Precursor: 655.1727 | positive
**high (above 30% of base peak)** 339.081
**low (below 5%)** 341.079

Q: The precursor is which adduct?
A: [2M+Na]+
Q: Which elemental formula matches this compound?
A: C13H20N2O3S2
Q: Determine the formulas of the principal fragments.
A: 339.081 C13H20N2NaO3S2+
Q: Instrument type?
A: Bruker timsTOF Pro 2
Q: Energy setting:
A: 40 eV
Q: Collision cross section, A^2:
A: 263.4
